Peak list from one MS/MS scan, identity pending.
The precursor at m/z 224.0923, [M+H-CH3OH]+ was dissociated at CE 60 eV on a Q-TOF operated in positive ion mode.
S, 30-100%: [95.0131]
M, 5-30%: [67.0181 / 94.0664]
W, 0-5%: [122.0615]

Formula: C12H17NO5
Smiles: c1(C(=O)N(CCOC)CC(=O)OCC)ccoc1
